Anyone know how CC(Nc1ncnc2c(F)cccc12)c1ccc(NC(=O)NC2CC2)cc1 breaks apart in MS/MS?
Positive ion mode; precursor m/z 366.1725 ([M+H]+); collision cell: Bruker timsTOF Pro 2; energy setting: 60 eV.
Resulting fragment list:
STRONG [> 30 %]: 120.081 | MEDIUM [5–30 %]: 77.039 / 93.058 / 94.065 / 103.055 / 118.065 / 147.036 / 164.062 | WEAK [≤ 5 %]: 91.054 / 93.070 / 119.073 / 128.050
CCS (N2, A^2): 197.9
